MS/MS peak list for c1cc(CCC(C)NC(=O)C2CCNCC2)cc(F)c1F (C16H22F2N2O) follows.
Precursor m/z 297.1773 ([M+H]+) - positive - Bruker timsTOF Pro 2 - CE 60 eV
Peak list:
mass               relative abundance
-------------------------------------
67.055             6
68.050             6
69.034             2
77.039             24
78.034             4
80.050             4
82.066             7
84.045             5
84.081             61
92.050             3
93.058             18
94.066             61
101.021            7
107.030            8
112.076            18
127.036            100
Ion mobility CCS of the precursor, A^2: 167.7
